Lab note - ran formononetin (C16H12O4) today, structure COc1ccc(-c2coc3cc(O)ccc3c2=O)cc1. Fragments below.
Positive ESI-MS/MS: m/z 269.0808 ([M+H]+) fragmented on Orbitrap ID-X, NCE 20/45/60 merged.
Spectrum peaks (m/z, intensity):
269.081/1.00|197.060/0.19|213.091/0.15|237.055/0.12|118.041/0.12|226.063/0.11|254.058/0.10|253.050/0.10
